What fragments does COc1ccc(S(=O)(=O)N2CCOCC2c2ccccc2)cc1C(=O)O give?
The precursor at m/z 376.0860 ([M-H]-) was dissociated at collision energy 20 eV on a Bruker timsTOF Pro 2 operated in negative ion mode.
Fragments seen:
mass/charge  Int. (%)
=========================
107.0508     2
139.9937     3
141.0017     10
171.0121     10
183.0813     3
226.0549     21
302.0861     100
332.0971     30
376.0862     3
CCS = 185.3
